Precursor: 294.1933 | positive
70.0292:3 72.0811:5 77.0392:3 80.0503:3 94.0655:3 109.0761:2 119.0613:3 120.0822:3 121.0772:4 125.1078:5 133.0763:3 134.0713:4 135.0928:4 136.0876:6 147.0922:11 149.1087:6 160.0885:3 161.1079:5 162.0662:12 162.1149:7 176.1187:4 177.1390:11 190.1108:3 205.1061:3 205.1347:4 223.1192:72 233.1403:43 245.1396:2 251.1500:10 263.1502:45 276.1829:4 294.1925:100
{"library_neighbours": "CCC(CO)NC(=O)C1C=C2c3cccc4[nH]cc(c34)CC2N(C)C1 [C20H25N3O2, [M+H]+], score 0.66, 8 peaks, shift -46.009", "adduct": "[M+H]+", "neutral_mass": "293.1852", "candidate_formulas": "C11H24FN5O3 (-1.0 ppm), C14H23N5O2 (+2.9 ppm), C13H28ClN3O2 (-3.3 ppm), C9H24ClN9 (+5.8 ppm), C11H27N5O2S (-8.6 ppm); 9 CHNOPSFCl formulas within 10 ppm", "formula": "C14H23N5O2", "fragments": "263.1502 C13H19N4O2+; 251.1500 C12H19N4O2+; 233.1403 C12H17N4O+; 223.1192 C10H15N4O2+; 162.1149 C10H14N2+; 162.0662 C8H8N3O+; 136.0876 C7H10N3+; 72.0811 C4H10N+", "smiles": "CC1CN(c2ccc(C(=O)NCCO)nn2)CC(C)N1C", "instrument": "Bruker timsTOF Pro 2", "collision_energy": "stepped 20/40/60 eV", "ccs": "175.3"}
